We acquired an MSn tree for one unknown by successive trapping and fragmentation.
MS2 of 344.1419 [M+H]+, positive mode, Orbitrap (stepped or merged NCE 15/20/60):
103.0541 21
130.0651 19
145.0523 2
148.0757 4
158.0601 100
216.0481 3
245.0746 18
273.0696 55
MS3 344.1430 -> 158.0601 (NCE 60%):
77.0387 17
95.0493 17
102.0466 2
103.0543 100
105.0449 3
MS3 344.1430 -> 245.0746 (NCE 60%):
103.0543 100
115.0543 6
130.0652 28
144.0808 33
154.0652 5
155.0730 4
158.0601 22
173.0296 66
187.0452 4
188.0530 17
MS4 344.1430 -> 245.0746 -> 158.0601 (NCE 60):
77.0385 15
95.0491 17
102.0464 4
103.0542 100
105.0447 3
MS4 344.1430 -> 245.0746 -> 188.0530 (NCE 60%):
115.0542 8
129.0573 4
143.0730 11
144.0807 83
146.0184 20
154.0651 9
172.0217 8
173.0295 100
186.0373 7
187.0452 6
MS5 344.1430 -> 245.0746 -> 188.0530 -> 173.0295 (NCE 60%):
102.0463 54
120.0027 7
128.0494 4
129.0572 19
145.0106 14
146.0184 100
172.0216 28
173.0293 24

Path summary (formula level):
C18H22N3O2S+ -(C8H14N2OS)-> C10H8NO+
C18H22N3O2S+ -(C5H9NO)-> C13H13N2OS+ -(C3H5NS)-> C10H8NO+
C18H22N3O2S+ -(C5H9NO)-> C13H13N2OS+ -(C2H3NO)-> C11H10NS+ -(CH3)-> C10H7NS+
1. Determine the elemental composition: C18H21N3O2S
2. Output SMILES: Cc1cccc2cc(C(=O)N3CSCC3C(=O)NCC3CC3)[nH]c12
